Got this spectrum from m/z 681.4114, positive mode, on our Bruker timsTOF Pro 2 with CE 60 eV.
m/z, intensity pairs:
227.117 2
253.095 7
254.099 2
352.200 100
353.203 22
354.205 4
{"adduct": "[2M+Na]+", "formula": "C19H27N3O2", "precursor_ion": "C38H54N6NaO4+", "fragments": "352.200 C19H27N3NaO2+; 253.095 C13H14N2NaO2+", "smiles": "O=C(NCCCC(=O)N1CCc2ccccc21)NC1CCCCC1"}
